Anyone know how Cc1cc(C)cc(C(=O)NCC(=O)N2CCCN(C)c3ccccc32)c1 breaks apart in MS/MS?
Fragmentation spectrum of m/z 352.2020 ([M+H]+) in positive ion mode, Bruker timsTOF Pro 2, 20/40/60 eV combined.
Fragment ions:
77.0395:5 79.0552:5 103.0549:5 105.0704:30 119.0610:7 120.0685:4 133.0656:64 135.0924:12 148.1001:18 162.0919:2 163.1239:100 190.0870:9 352.2026:12
